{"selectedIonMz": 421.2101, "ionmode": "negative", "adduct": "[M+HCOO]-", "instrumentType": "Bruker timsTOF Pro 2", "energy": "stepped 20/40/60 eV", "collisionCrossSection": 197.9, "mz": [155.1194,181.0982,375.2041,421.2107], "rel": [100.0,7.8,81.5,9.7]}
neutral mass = 376.2111
formula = C19H28N4O4
fragments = 375.2041 C19H27N4O4-, 181.0982 C9H13N2O2-, 155.1194 C8H15N2O-
smiles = c1cc(OCC(=O)NC)ccc1CNC(=O)NCC(=O)NC1CCCCC1
name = 2-{4-[({[(cyclohexylcarbamoyl)methyl]carbamoyl}amino)methyl]phenoxy}-N-methylacetamide
